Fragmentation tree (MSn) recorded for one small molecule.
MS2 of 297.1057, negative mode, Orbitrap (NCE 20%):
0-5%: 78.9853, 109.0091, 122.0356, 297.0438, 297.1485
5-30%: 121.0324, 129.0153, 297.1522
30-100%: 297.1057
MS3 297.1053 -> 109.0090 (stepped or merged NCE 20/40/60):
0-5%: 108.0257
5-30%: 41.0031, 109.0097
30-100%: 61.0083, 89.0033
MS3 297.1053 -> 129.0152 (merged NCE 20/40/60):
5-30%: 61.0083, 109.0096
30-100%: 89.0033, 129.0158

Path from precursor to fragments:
C14H15F2N2O3- -(C8H13FN2O2)-> C6H2FO-
C14H15F2N2O3- -(C8H12N2O2)-> C6H3F2O-
Q: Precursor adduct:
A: [M-H]-
Q: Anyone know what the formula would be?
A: C14H16F2N2O3
Q: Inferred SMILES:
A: CC(CN1CCCC1=O)NC(=O)c1c(F)ccc(O)c1F
